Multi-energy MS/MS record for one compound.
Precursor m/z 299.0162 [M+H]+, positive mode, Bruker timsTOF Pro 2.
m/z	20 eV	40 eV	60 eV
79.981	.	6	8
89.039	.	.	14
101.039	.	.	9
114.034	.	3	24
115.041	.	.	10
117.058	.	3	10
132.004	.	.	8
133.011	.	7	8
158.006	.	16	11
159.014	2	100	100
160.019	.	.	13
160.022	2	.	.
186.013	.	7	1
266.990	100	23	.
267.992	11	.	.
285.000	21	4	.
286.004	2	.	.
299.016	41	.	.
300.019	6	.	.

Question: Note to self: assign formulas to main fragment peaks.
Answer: 285.000 C10H9N2O4S2+, 266.990 C10H7N2O3S2+, 158.006 C9H4NS+
Question: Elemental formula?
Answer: C11H10N2O4S2
Question: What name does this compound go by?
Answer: methyl 4-(4-sulfamoylphenyl)-1,3-thiazole-2-carboxylate
Question: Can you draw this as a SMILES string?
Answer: COC(=O)c1nc(-c2ccc(S(N)(=O)=O)cc2)cs1
